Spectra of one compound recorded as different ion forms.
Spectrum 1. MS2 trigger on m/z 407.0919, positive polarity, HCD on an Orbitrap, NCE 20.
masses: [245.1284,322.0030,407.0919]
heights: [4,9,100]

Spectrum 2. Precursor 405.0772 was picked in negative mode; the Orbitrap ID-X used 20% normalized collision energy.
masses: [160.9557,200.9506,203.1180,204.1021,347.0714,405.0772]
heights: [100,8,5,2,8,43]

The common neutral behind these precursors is 406.0846 from 407.0919 as [M+H]+; 406.0845 from 405.0772 as [M-H]-.
Give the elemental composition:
C20H20Cl2N2O3
What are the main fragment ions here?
from the [M+H]+ precursor, 322.0030 C15H10Cl2NO3+, 245.1284 C14H17N2O2+
Connectivity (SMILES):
O=C(COc1ccc(Cl)cc1Cl)Nc1ccc(C(=O)N2CCCCC2)cc1
